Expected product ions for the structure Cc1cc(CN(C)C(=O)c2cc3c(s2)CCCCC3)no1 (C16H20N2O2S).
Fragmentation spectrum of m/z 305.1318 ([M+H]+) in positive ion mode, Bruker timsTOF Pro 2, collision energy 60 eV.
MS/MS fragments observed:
<pre>
70.9954; 4%
77.0390; 9%
79.0546; 13%
91.0546; 21%
93.0703; 8%
97.0110; 16%
105.0704; 6%
107.0859; 5%
109.0111; 5%
110.0187; 8%
111.0261; 4%
115.0546; 25%
117.0703; 36%
123.0267; 16%
125.0062; 19%
135.0270; 6%
136.0340; 6%
151.0581; 6%
179.0531; 100%
181.0505; 7%
</pre>
